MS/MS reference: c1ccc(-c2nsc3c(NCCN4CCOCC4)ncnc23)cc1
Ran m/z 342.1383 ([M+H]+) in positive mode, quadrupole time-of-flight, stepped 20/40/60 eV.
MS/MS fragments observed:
(114.0917,17.3) <C6H12NO+>
(185.0173,3.1)
(212.0285,6.1) <C11H6N3S+>
(255.0707,100.0) <C13H11N4S+>
(257.0683,6.8)
(342.1393,37.8) <C17H20N5OS+>
Ion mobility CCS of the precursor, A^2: 184.3
